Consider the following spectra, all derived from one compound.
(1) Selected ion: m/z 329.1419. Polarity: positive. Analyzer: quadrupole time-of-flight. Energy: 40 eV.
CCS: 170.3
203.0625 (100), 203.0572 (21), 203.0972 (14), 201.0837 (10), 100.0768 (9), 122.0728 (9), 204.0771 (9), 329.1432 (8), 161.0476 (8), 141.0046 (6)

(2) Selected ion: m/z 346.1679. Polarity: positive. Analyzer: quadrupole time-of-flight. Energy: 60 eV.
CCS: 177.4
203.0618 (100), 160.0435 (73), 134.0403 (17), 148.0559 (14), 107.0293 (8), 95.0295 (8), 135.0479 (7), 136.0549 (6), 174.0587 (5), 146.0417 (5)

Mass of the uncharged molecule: 345.1612 from 329.1419 as [M+H-NH3]+, 345.1606 from 346.1679 as [M+H]+.
Formula: C17H20FN5O2
Fragments: from the [M+H-NH3]+ precursor, 203.0625 C11H8FN2O+; 203.0572 C9H7N4O2+; 100.0768 C5H10NO+
Name: 4-[1-(3-fluorophenyl)-5-methyl-1H-pyrazole-3-carbonyl]-1,4-diazepane-1-carboxamide
Smiles: Cc1cc(C(=O)N2CCCN(C(N)=O)CC2)nn1-c1cccc(F)c1
